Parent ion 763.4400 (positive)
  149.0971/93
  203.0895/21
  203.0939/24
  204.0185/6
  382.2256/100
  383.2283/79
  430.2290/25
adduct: [2M+H]+
formula: C21H27N5O2
rdbe: 11
smiles: Cc1cc(CN(C)C(=O)c2cc(-c3c(C)nn(C)c3C)n[nH]2)cc(C)c1OC
instrument: Bruker timsTOF Pro 2
collision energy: 20/40/60 eV combined
ccs: 286.3
